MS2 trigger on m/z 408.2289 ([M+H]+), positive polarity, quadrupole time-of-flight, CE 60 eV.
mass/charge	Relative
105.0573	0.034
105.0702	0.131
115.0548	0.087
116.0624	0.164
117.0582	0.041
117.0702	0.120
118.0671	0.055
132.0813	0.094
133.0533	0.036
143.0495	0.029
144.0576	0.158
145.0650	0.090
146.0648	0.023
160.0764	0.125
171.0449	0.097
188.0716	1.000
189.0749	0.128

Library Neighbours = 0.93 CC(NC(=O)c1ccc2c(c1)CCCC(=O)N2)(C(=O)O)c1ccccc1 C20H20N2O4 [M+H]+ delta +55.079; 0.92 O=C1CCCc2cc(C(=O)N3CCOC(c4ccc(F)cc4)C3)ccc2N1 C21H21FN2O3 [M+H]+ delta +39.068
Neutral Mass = 407.2209
Candidate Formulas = C15H31FN7O3P (+1.5 ppm), C24H29N3O3 (+1.8 ppm), C17H26FN9O2 (+5.6 ppm), C22H28F3N3O (+7.8 ppm), C20H33N5S2 (+9.5 ppm); 63 CHNOPSFCl formulas within 10 ppm
Formula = C24H29N3O3
Fragments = 188.0716 C11H10NO2+; 171.0449 C11H7O2+; 160.0764 C10H10NO+; 145.0650 C10H9O+; 132.0813 C9H10N+; 117.0702 C9H9+; 116.0624 C9H8+; 105.0702 C8H9+
Smiles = O=C1CCCc2cc(C(=O)NCc3ccccc3CN3CCC(O)CC3)ccc2N1
